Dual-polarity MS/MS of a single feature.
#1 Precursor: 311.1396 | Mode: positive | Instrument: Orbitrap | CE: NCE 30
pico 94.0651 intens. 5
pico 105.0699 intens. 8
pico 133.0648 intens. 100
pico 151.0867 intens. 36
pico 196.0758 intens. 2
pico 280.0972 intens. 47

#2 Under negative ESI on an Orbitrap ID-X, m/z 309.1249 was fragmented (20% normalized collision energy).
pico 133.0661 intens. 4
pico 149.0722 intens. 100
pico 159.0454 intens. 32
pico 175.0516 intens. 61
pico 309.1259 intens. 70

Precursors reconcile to 310.1323 from 311.1396 as [M+H]+; 310.1322 from 309.1249 as [M-H]-.
Which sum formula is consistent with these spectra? C18H18N2O3. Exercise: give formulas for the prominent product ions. from the [M-H]- precursor, 175.0516 C9H7N2O2-, 159.0454 C10H7O2-, 149.0722 C8H9N2O-, 133.0661 C9H9O-. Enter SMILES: CNC(=O)c1cccc(NC(=O)C2CCOc3ccccc32)c1.
